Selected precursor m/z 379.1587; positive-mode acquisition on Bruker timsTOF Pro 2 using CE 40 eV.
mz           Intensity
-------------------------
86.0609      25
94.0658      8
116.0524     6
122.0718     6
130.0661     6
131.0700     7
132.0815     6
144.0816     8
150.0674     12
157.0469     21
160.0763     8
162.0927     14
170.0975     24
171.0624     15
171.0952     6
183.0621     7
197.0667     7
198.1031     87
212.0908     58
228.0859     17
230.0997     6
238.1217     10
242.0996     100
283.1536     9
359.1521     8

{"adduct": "[M+H]+", "formula": "C18H20F2N4O3", "name": "2-(4-cyclopropyl-1H-1,2,3-triazol-1-yl)-1-{2-[3-(difluoromethoxy)phenyl]morpholin-4-yl}ethan-1-one", "smiles": "O=C(Cn1cc(C2CC2)nn1)N1CCOC(c2cccc(OC(F)F)c2)C1"}
